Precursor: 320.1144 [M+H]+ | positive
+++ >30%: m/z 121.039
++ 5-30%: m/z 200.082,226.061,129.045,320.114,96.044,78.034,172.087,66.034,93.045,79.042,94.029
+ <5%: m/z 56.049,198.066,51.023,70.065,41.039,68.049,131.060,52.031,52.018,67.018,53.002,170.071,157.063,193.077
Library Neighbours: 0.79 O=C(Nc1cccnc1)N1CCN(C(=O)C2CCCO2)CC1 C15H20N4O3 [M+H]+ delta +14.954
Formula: C17H13N5O2
Smiles: Cn1c(C(=O)Nc2cccnc2)cc2c(=O)n3ccccc3nc21
Instrument: Orbitrap ID-X, MSn scans merged into one pseudo-MS2
Collision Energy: stepped or merged NCE 20/40/45/60
